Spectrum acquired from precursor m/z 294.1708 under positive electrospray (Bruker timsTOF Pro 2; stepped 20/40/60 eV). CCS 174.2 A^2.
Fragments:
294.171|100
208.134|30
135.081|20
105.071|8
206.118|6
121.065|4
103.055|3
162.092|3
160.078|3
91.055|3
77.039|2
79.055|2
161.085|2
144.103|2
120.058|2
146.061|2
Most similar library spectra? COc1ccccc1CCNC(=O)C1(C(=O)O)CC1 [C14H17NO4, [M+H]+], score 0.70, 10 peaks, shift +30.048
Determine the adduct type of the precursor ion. [M+H]+
Which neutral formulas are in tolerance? C16H23NO4 (+2.8 ppm), C10H24N5O3P (+6.3 ppm), C11H21F2N5O2 (-9.6 ppm); 15 CHNOPSFCl formulas within 10 ppm
Which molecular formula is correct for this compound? C16H23NO4
Ion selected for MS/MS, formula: C16H24NO4+
Assign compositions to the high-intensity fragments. 208.134 C12H18NO2+; 206.118 C12H16NO2+; 135.081 C9H11O+; 121.065 C8H9O+; 105.071 C8H9+
Indicative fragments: 91.055 = benzyl/tropylium; 77.039 = phenyl
SMILES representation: COc1cccc(C2CN(CC3(CO)COC3)CCO2)c1
